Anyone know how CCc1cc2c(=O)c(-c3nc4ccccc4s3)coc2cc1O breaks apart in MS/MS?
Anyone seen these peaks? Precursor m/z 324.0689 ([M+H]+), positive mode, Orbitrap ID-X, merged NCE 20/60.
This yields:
- +++ (over 30%): 324.0685 [C18H14NO3S+]
- ++ (5 to 30%): 160.0213; 309.0450 [C17H11NO3S+]; 281.0502 [C16H11NO2S+]; 280.0423 [C16H10NO2S+]
- + (up to 5%): 165.0544; 253.0552; 109.0105
